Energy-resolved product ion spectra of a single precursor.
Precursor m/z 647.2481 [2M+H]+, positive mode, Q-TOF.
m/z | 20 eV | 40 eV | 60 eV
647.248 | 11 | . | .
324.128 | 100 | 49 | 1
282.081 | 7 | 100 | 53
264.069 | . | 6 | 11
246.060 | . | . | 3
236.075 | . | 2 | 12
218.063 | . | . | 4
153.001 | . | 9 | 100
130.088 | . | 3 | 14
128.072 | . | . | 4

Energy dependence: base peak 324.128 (C16H22NO4S+) at low CE -> 153.001 (C7H5O2S+) at high CE.
formula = C16H21NO4S
smiles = CC(C)S(=O)c1ccc(C(=O)N2CCC(C)(C(=O)O)C2)cc1
